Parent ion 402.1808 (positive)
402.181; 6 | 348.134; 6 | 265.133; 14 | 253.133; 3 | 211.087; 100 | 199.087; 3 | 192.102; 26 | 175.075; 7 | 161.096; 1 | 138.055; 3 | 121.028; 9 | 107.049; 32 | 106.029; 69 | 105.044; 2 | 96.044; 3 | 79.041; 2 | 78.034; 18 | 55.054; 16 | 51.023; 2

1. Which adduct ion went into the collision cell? [M+H]+
2. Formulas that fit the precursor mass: C20H27F3NO2P (+0.9 ppm), C24H23N3O3 (-1.0 ppm), C17H28F4NO3P (-1.9 ppm); 52 CHNOPSFCl formulas within 5 ppm
3. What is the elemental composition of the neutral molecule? C24H23N3O3
4. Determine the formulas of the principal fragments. 211.087 C13H11N2O+, 192.102 C11H14NO2+, 107.049 C7H7O+, 106.029 C6H4NO+, 78.034 C5H4N+
5. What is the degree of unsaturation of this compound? 15
6. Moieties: amide; benzene ring; pyridine
7. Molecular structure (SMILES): O=C(Nc1ccc(CNC(=O)c2ccccc2OCC2CC2)cc1)c1ccncc1
8. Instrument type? Orbitrap ID-X
9. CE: merged NCE 15/20/60
